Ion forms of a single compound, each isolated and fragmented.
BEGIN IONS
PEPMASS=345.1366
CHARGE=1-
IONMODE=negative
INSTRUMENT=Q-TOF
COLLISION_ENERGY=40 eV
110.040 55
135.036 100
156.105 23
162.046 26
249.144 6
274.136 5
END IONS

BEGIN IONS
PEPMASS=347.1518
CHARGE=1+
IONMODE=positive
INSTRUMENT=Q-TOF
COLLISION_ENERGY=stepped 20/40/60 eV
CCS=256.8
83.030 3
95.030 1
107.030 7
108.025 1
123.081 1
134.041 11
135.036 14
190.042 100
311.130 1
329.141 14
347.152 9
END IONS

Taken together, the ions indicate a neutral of 346.1439 from 345.1366 as [M-H]-, 346.1445 from 347.1518 as [M+H]+.
Formula	C17H19FN4O3
Fragments	from the [M-H]- precursor, 162.046 C8H5FN3-, 156.105 C8H14NO2-
Smiles	O=C(O)CCC1CCCCN1C(=O)c1cnn(-c2ccc(F)cc2)n1
